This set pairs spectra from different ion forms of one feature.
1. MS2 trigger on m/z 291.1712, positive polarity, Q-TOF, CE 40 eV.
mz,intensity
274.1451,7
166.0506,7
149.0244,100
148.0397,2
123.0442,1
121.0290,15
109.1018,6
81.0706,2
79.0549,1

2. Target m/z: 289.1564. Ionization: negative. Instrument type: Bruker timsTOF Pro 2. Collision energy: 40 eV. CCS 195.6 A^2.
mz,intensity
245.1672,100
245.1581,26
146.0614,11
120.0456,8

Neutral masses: 290.1639 from 291.1712 as [M+H]+; 290.1637 from 289.1564 as [M-H]-.
{"formula": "C16H22N2O3", "fragments": "from the [M+H]+ precursor, 274.1451 C16H20NO3+, 166.0506 C8H8NO3+, 149.0244 C8H5O3+, 121.0290 C7H5O2+, 109.1018 C8H13+", "smiles": "NCC(NC(=O)c1ccc(C(=O)O)cc1)C1CCCCC1"}
